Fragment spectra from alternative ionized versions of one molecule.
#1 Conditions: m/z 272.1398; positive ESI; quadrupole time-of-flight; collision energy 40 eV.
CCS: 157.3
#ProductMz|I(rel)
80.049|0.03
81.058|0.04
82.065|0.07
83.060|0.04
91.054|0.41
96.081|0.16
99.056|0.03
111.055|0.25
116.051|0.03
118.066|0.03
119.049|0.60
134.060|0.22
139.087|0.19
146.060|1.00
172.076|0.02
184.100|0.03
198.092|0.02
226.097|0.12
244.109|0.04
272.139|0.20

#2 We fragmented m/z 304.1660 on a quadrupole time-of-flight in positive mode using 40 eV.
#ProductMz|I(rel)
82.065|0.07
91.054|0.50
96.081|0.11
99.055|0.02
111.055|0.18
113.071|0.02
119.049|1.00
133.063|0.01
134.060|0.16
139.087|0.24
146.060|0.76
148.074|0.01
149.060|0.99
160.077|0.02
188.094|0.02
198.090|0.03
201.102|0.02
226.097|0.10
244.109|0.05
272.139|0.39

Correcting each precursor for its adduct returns 303.1587 from 272.1398 as [M+H-CH3OH]+; 303.1587 from 304.1660 as [M+H]+.
formula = C16H21N3O3
fragments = from the [M+H-CH3OH]+ precursor, 146.060 C9H8NO+, 134.060 C8H8NO+, 119.049 C8H7O+, 111.055 C5H7N2O+, 91.054 C7H7+
name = (3aR,7aS)-5-[2-(methoxymethyl)benzoyl]-1-methyl-octahydro-1H-imidazo[4,5-c]pyridin-2-one
smiles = COCc1ccccc1C(=O)N1CCC2C(C1)NC(=O)N2C
